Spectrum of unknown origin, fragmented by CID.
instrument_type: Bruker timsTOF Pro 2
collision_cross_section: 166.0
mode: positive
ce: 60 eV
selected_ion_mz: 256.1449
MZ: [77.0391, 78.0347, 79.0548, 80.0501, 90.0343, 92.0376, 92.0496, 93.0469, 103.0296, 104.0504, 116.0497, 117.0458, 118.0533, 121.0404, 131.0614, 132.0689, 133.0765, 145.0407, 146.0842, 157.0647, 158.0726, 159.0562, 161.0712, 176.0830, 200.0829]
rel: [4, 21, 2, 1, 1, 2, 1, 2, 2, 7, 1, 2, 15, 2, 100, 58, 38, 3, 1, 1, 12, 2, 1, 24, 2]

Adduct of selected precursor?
[M+H]+
Molecular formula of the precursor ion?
C15H18N3O+
Which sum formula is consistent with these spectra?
C15H17N3O
Give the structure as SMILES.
Cc1cnc2cc(C(=O)NC3CC4CC4C3)ccn12
Annotated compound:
N-{bicyclo[3.1.0]hexan-3-yl}-3-methylimidazo[1,2-a]pyridine-7-carboxamide
